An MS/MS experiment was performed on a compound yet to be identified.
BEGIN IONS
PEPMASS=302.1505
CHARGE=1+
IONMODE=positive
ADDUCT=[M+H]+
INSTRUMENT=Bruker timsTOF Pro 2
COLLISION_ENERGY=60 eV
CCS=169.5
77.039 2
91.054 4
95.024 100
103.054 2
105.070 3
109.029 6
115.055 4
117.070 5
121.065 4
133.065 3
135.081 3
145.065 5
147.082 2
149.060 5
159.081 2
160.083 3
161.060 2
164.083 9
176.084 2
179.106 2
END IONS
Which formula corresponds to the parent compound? C16H19N3O3
Top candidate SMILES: COc1cc2c(cc1OC)CCN(C(=O)c1cc[nH]n1)CC2
